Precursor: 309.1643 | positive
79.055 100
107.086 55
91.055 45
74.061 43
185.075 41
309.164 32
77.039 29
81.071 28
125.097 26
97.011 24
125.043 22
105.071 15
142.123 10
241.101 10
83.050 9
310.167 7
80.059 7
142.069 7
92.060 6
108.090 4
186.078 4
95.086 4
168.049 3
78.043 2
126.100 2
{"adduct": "[M+H]+", "candidate_formulas": "C24H20 (+1.7 ppm), C16H24N2O2S (+3.8 ppm), C8H20F4N6O2 (-4.4 ppm), C15H26ClFO3 (+5.1 ppm), C8H21ClN10O (-5.9 ppm); 28 CHNOPSFCl formulas within 10 ppm", "formula": "C16H24N2O2S", "smiles": "CC(CNC(=O)NC1CCOC(C2CC2)C1)c1ccsc1", "instrument": "Bruker timsTOF Pro 2", "collision_energy": "stepped 20/40/60 eV", "ccs": "171.2"}
